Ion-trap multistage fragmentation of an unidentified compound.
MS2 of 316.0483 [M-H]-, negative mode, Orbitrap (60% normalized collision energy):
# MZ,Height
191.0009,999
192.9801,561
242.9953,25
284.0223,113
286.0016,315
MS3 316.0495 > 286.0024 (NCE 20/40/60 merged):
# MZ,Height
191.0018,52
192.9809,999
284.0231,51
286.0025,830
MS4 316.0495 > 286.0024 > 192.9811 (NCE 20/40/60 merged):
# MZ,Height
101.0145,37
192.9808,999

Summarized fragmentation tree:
C15H11ClN3O3- -(C2H6)-> C13H5ClN3O3-
1. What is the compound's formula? C15H12ClN3O3
2. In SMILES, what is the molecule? c1ccnc2nc(-c3cc(Cl)c(OC)c(NC(C)=O)c3)oc12
